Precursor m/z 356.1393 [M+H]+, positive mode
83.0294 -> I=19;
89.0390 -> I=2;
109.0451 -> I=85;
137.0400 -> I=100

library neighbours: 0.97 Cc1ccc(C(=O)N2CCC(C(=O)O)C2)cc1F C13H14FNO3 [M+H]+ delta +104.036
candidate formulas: C15H27Cl2NO4 (+0.9 ppm), C17H17F4N3O (+3.5 ppm), C15H22FN5S2 (+5.5 ppm), C12H20F3N5O2S (+8.6 ppm); 73 CHNOPSFCl formulas within 10 ppm
formula: C17H17F4N3O
smiles: [nH]1c(C(F)(F)F)cnc1C1CCCN(C(=O)c2cc(C)ccc2F)C1
instrument: Bruker timsTOF Pro 2
collision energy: 60 eV
ccs: 176.9
